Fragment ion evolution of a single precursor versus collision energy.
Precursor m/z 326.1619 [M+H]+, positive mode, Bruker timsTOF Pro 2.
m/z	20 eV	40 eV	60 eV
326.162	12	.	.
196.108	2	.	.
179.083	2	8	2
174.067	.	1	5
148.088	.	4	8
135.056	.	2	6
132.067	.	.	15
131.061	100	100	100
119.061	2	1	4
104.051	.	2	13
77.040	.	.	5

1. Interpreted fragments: 131.061 C8H7N2+
2. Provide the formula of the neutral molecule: C17H19N5O2
3. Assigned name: rac-(5R,7S)-N-[(1H-1,3-benzodiazol-5-yl)methyl]-5,7-dimethyl-1H,4H,5H,7H-pyrano[3,4-c]pyrazole-3-carboxamide
4. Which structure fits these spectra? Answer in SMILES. CC1Cc2c(C(=O)NCc3ccc4[nH]cnc4c3)n[nH]c2C(C)O1
